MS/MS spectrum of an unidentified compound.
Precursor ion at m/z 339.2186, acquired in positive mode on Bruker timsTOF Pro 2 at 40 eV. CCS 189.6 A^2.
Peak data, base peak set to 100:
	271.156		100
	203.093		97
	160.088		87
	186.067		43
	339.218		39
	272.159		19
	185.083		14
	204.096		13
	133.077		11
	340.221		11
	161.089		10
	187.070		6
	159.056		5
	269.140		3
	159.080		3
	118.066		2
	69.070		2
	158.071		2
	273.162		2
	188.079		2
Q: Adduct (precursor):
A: [M+H]+
Q: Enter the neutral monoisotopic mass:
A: 338.2107
Q: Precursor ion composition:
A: C20H27N4O+
Q: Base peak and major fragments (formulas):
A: 271.156 C15H19N4O+; 203.093 C10H11N4O+; 186.067 C10H8N3O+; 185.083 C10H9N4+; 160.088 C9H10N3+
Q: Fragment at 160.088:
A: C9H10N3+
Q: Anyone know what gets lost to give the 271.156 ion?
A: C5H8
Q: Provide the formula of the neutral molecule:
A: C20H26N4O
Q: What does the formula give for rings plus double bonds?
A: 10
Q: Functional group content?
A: amide; benzene ring
Q: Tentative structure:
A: n1(-c2ccc(C(=O)N(C3CCCC3)C3CCCC3)cc2C)cncn1
Q: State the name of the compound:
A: N,N-dicyclopentyl-3-methyl-4-(1H-1,2,4-triazol-1-yl)benzamide
